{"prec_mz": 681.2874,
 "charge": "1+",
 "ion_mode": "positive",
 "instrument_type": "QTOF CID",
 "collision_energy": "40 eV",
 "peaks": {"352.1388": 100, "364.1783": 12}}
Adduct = [2M+Na]+
Formula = C16H19N5O3
Precursor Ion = C32H38N10NaO6+
Fragments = 352.1388 C16H19N5NaO3+
